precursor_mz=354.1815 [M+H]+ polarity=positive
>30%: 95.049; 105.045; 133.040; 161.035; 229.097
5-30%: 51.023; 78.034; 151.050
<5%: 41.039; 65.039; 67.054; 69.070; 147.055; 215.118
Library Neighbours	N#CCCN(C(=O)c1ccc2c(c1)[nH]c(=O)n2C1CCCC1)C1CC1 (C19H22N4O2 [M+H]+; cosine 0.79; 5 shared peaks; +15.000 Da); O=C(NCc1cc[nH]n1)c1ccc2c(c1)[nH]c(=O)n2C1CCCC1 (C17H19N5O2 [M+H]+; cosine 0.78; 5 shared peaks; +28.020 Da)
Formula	C20H23N3O3
Fragments	229.097 C13H13N2O2+; 161.035 C8H5N2O2+; 147.055 C8H7N2O+; 133.040 C7H5N2O+; 105.045 C6H5N2+; 95.049 C6H7O+; 78.034 C5H4N+; 51.023 C4H3+
Smiles	Cc1ccoc1CN(C)C(=O)c1ccc2c(c1)[nH]c(=O)n2C1CCCC1
Instrument	Orbitrap ID-X, MSn scans merged into one pseudo-MS2
Collision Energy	stepped or merged NCE 15/20/30/40/60
